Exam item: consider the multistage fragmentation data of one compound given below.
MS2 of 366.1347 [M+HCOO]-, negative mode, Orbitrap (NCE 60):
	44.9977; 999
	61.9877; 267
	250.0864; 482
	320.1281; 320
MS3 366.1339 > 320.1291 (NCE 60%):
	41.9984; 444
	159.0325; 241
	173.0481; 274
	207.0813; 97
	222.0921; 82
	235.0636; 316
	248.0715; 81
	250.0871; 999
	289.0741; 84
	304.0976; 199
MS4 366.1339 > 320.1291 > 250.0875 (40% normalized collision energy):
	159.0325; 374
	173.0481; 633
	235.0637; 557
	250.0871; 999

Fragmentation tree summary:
C21H20NO5- -(CH2O2)-> C20H18NO3- -(C4H6O)-> C16H12NO2-
Neutral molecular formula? C20H19NO3
Chemical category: Organooxygen compounds
Please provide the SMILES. Cc1c(C(=O)c2ccccc2)oc2cc(NC(=O)C(C)C)ccc12
